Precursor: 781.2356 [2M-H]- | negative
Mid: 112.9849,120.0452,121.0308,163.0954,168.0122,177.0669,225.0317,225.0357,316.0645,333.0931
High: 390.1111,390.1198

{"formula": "C18H21N3O5S", "fragments": "177.0669 C9H9N2O2-; 168.0122 C7H6NO2S-; 120.0452 C7H6NO-", "rdbe": "10", "smiles": "CNS(=O)(=O)c1ccc(CNC(=O)N(C)Cc2ccc3c(c2)OCO3)cc1", "instrument": "Bruker timsTOF Pro 2", "collision_energy": "20/40/60 eV combined", "ccs": "260.7"}
